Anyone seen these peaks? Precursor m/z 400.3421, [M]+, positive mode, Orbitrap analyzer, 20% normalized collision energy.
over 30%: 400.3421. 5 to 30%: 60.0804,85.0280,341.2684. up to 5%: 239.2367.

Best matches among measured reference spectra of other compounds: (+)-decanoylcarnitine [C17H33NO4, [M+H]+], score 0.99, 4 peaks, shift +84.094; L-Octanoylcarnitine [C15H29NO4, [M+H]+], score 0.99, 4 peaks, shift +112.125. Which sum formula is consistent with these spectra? C23H46NO4+. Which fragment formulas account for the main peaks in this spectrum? 341.2684 C20H37O4+; 85.0280 C4H5O2+; 60.0804 C3H10N+. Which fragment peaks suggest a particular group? 85.0280 = acylcarnitine marker, 60.0804 = protonated trimethylamine. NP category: Fatty acids / Fatty esters / Fatty acyl carnitines. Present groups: carboxylic acid; ester; quaternary ammonium; long alkyl chain. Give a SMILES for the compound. CCCCCCCCCCCCCCCC(=O)OC(CC(=O)O)C[N+](C)(C)C. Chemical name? Palmitoylcarnitine.
